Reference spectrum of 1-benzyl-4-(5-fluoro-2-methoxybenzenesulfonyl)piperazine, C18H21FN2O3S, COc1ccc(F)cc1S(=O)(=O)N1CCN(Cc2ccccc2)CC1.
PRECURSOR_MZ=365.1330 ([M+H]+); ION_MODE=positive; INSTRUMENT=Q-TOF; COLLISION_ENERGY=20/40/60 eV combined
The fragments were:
above 30% of base peak:
91.054 [C7H7+]	365.134 [C18H22FN2O3S+]
5-30%:
83.060 [C4H7N2+]	134.097 [C9H12N+]
below 5%:
65.039 [C5H5+]	84.068 [C4H8N2+]
CCS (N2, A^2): 182.0
